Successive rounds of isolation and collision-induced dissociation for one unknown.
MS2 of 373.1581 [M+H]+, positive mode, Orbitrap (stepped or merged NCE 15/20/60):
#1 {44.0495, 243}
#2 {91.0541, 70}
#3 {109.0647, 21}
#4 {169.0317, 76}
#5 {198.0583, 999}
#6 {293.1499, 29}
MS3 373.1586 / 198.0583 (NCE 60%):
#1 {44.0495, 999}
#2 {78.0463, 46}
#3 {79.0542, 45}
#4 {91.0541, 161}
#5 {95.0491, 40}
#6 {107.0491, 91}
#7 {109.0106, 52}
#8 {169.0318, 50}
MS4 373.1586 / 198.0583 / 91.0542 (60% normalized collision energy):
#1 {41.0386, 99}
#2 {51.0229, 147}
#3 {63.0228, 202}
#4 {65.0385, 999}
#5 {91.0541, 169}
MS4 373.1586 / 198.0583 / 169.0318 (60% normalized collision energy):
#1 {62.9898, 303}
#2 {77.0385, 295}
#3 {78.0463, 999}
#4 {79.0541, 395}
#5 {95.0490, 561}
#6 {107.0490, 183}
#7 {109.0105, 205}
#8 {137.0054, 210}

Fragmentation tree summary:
C20H25N2O3S+, minus C11H13NO gives C9H12NO2S+, minus C2H5NO2S gives C7H7+
C20H25N2O3S+, minus C11H13NO gives C9H12NO2S+, minus CH3N gives C8H9O2S+
{"formula": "C20H24N2O3S", "smiles": "CC(CCc1ccccc1)NC(=O)N1CCS(=O)(=O)c2ccccc2C1"}
